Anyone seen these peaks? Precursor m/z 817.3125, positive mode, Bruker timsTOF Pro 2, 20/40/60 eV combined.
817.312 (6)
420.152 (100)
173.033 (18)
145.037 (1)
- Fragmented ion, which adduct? [2M+Na]+
- What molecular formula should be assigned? C19H22F3N3O3
- Assign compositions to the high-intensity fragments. 173.033 C7H6N2NaO2+
- What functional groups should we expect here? amide; benzene ring; trifluoromethyl
- Proposed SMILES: Cc1cc(CN(C)C(=O)c2nc(C)c(C)[nH]c2=O)cc(C)c1OCC(F)(F)F
